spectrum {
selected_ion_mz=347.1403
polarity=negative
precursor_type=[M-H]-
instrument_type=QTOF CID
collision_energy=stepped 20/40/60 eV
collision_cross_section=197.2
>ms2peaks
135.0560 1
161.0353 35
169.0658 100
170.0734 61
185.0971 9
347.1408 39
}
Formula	C21H20N2O3
Rdbe	13
Smiles	COc1ccc2cc(C(C)C(=O)Nc3ccc(C(N)=O)cc3)ccc2c1
